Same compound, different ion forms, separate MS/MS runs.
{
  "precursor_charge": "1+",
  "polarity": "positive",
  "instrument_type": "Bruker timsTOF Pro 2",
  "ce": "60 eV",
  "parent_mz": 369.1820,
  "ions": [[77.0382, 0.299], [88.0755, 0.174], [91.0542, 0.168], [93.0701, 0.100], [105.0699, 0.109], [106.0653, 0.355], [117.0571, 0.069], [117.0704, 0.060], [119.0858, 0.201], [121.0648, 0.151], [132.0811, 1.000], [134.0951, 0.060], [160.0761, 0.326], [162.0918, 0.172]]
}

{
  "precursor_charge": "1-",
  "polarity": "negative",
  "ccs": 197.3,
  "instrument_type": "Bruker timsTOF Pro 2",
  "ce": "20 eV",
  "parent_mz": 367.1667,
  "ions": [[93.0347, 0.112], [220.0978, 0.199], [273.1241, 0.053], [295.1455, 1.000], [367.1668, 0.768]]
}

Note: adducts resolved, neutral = 368.1747 from 369.1820 as [M+H]+, 368.1740 from 367.1667 as [M-H]-.
Q: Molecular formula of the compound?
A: C21H24N2O4
Q: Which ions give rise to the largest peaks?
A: from the [M+H]+ precursor, 160.0761 C10H10NO+; 132.0811 C9H10N+; 106.0653 C7H8N+; 88.0755 C4H10NO+; 77.0382 C6H5+
Q: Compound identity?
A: N-{4-[2-(morpholin-4-yl)-2-oxoethyl]phenyl}-2-phenoxypropanamide
Q: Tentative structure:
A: CC(Oc1ccccc1)C(=O)Nc1ccc(CC(=O)N2CCOCC2)cc1
